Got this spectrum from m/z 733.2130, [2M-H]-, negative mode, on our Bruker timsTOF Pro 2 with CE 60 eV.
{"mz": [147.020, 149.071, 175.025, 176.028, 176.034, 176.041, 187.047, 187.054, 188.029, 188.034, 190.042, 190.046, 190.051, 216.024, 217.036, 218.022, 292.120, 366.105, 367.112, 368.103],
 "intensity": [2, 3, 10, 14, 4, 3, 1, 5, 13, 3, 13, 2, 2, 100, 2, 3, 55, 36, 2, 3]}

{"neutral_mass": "367.1103", "formula": "C18H17N5O2S", "fragments": "216.024 C10H6N3OS-, 149.071 C8H9N2O-", "smiles": "CC(=O)Nc1ccc(NC(=O)CSc2nnc(-c3ccccc3)[nH]2)cc1", "name": "N-(4-acetamidophenyl)-2-[(5-phenyl-4H-1,2,4-triazol-3-yl)sulfanyl]acetamide"}
